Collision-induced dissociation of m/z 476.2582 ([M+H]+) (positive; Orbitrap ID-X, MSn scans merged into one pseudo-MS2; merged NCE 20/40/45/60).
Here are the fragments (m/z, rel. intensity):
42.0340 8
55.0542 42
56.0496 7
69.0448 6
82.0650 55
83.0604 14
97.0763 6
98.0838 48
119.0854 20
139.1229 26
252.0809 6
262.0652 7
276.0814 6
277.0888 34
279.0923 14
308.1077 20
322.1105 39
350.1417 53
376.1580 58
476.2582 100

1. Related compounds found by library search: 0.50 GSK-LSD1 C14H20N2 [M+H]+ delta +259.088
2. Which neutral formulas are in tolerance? C14H34FN9O8 (-1.1 ppm), C24H39ClFNO5 (+1.8 ppm), C26H30FN7O (+2.8 ppm), C22H35F2N3O6 (+3.2 ppm); 73 CHNOPSFCl formulas within 5 ppm
3. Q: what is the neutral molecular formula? C26H30FN7O
4. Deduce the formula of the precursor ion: C26H31FN7O+
5. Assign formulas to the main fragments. 376.1580 C21H19FN5O+; 350.1417 C19H17FN5O+; 98.0838 C5H10N2+; 82.0650 C5H8N+; 55.0542 C4H7+
6. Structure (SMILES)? COc1cc2c(-c3cnn4cc(N5CCC(N6CCN(C)CC6)CC5)cnc34)ccnc2cc1F
7. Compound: ALK2-IN-4
